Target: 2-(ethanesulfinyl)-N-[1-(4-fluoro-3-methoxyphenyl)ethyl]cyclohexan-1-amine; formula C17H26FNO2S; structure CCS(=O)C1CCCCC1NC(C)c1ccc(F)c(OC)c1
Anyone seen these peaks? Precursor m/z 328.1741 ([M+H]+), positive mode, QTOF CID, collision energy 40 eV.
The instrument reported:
strong (>30%): 98.0970 [C6H12N+] 153.0717 [C9H10FO+]
medium (5-30%): 81.0703 [C6H9+] 103.0550 138.0481 [C8H7FO+] 176.1110 [C8H18NOS+]
weak (<5%): 77.0391 [C6H5+] 79.0549 109.0456 [C7H6F+] 121.0451 [C8H6F+] 123.0606 [C8H8F+] 148.0792 [C6H14NOS+]
CCS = 172.6
